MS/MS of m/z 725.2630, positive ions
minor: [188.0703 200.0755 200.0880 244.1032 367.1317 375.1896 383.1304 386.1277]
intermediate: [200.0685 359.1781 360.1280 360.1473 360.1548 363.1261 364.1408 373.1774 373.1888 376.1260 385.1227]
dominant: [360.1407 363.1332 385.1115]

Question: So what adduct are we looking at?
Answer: [2M+H]+
Question: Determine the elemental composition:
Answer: C21H18N2O4
Question: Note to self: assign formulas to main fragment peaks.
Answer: 363.1332 C21H19N2O4+
Question: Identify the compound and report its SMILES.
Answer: O=C(Nc1ccc(CNC(=O)C2Cc3ccccc3O2)cc1)c1ccco1
Question: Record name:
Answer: N-{[4-(furan-2-amido)phenyl]methyl}-2,3-dihydro-1-benzofuran-2-carboxamide
Question: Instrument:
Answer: Bruker timsTOF Pro 2
Question: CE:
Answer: 20 eV
Question: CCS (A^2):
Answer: 263.6
